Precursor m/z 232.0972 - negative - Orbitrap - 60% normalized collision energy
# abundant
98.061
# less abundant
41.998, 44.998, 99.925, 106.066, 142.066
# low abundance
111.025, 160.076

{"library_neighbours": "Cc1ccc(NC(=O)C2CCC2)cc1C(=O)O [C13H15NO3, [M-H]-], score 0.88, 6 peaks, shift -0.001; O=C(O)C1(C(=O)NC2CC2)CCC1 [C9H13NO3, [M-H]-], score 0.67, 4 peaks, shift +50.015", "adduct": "[M-H]-", "formula": "C13H15NO3", "diagnostic_ions": "41.998 = cyanate", "groups": "carboxylic acid, amide, benzene ring", "smiles": "Cc1ccc(C(=O)O)cc1NC(=O)C1CCC1"}
